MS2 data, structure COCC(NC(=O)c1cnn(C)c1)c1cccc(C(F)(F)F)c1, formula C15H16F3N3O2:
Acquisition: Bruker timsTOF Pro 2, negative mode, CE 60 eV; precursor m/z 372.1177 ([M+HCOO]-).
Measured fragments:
(145.027,100)
(81.046,43)
(183.029,16)
(96.046,15)
(81.023,11)
(292.070,10)
(123.054,8)
(234.066,6)
(212.035,5)
(278.056,5)
(249.064,4)
(105.046,4)
(169.026,4)
(264.036,4)
(251.043,2)
(68.997,2)
Ion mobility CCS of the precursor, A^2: 185.5
